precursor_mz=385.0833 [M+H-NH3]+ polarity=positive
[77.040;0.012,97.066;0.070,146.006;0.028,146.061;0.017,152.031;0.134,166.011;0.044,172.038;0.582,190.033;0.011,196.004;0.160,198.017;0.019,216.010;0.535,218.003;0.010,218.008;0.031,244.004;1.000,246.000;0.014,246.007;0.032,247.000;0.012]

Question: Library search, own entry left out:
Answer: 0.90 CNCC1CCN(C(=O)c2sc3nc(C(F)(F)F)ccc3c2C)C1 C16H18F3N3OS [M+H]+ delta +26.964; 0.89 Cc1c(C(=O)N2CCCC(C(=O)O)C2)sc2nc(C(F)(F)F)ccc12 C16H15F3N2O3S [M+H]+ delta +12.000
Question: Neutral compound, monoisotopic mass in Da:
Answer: 401.1021
Question: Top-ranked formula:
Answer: C17H18F3N3O3S
Question: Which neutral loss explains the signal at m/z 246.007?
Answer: C8H11O2
Question: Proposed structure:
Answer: C(F)(F)(F)c1ccc2c(C)c(C(=O)NCC3(C(N)=O)CCOCC3)sc2n1
Question: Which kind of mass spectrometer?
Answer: Bruker timsTOF Pro 2
Question: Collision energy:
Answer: 60 eV
Question: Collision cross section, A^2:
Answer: 186.2
